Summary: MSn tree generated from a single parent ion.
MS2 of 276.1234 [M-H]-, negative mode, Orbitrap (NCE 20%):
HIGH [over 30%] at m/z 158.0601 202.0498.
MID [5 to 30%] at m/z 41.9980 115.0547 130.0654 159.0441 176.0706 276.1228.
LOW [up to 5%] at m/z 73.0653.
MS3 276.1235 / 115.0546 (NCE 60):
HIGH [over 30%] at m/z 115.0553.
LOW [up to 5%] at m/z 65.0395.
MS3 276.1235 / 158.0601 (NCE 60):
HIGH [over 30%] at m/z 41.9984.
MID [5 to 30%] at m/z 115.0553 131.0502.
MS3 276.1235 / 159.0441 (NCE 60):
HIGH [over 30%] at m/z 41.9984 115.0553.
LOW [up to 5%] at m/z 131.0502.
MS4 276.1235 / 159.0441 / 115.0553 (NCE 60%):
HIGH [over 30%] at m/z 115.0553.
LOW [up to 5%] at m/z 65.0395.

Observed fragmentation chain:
C15H18NO4-, minus C6H11NO4 gives C9H7-
C15H18NO4-, minus C5H10O3 gives C10H8NO-
C15H18NO4-, minus C5H11NO2 gives C10H7O2-, minus CO2 gives C9H7-
1. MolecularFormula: C15H19NO4
2. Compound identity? Boc-D-Tic-OH
3. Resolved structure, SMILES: CC(C)(C)OC(=O)N1Cc2ccccc2CC1C(=O)O
